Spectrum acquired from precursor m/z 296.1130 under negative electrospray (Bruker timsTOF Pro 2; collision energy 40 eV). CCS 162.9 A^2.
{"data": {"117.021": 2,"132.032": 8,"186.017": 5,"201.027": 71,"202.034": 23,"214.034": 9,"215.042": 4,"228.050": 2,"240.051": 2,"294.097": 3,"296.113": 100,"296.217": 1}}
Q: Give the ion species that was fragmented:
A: [M-H]-
Q: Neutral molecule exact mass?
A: 297.1201
Q: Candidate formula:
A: C13H14F3N5
Q: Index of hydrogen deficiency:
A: 8
Q: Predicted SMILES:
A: FC(F)(F)c1nc(N2CCC3CCCC32)c2nc[nH]c2n1
